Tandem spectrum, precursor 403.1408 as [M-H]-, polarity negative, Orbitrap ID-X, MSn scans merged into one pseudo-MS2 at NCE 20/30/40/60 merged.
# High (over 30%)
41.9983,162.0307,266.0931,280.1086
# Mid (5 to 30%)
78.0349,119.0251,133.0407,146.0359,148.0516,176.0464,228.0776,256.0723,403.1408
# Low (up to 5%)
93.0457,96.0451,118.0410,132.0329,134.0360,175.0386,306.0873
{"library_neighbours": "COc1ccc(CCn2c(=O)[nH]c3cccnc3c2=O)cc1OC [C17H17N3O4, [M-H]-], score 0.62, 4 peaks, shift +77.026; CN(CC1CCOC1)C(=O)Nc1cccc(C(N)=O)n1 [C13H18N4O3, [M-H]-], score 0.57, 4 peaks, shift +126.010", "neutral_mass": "404.1485", "candidate_formulas": "C22H20N4O4 (-0.9 ppm), C15H25F4N2O4P (-1.8 ppm), C17H35Cl2O2PS (+2.1 ppm); 76 CHNOPSFCl formulas within 5 ppm", "formula": "C22H20N4O4", "smiles": "O=C(Cn1c(=O)n(CCc2ccccc2)c(=O)c2ncccc21)NCc1ccco1"}
